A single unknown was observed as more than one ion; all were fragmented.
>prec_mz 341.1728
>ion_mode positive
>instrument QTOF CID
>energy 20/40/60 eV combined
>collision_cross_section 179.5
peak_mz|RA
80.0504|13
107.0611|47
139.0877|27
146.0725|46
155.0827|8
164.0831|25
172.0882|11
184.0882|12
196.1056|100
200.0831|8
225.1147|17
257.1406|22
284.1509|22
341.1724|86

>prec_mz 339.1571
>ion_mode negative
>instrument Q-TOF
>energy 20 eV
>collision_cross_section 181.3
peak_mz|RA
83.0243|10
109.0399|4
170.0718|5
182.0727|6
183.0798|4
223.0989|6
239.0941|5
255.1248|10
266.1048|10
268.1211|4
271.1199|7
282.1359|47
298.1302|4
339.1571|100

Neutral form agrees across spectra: 340.1655 from 341.1728 as [M+H]+, 340.1644 from 339.1571 as [M-H]-.
1. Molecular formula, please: C17H20N6O2
2. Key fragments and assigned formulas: from the [M+H]+ precursor, 257.1406 C14H17N4O+, 164.0831 C8H10N3O+, 146.0725 C8H8N3+, 139.0877 C7H11N2O+, 107.0611 C6H7N2+
3. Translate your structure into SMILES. COC1CC(c2nc(-c3cccnc3)c[nH]2)N(Cc2nonc2C)C1
